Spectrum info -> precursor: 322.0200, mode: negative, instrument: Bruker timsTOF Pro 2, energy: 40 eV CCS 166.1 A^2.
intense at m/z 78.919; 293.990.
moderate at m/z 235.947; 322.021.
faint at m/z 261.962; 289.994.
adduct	[M-H]-
formula	C13H14BrN3O2
diagnostic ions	78.919 = bromide
smiles	COC1(C(=O)Nc2cnc3c(Br)cccn23)CCC1
